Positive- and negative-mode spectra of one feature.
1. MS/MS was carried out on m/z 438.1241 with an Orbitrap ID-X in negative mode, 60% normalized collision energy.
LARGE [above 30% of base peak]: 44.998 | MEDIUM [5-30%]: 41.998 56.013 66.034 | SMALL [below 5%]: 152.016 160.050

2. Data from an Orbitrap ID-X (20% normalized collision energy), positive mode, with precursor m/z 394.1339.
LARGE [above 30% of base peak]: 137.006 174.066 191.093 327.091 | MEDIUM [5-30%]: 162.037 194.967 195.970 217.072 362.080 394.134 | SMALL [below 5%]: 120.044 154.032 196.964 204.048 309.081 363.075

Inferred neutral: 393.1259 from 438.1241 as [M+HCOO]-, 393.1266 from 394.1339 as [M+H]+
Formula: C20H19N5O2S
Fragments: from the [M+H]+ precursor, 327.091 C16H15N4O2S+; 191.093 C9H11N4O+; 174.066 C9H8N3O+; 162.037 C9H8NS+; 137.006 C7H5OS+
Smiles: O=C(CC(c1ccsc1)n1cccc1)NCCc1nc(-c2ccccn2)no1
